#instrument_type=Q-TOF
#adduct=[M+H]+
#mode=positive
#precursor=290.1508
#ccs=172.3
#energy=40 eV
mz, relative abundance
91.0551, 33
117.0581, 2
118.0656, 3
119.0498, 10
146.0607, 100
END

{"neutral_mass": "289.1426", "precursor_ion": "C15H20N3O3+", "fragments": "146.0607 C9H8NO+, 119.0498 C8H7O+, 91.0551 C7H7+", "diagnostic_ions": "91.0551 = benzyl/tropylium", "formula": "C15H19N3O3", "rdbe": "8", "groups": "amide, methoxy, tertiary amine, nitrile, benzene ring, morpholine", "name": "(2R,3S)-4-[(3-cyano-4-methoxyphenyl)methyl]-2-methylmorpholine-3-carboxamide", "smiles": "N#Cc1cc(CN2CCOC(C)C2C(N)=O)ccc1OC"}
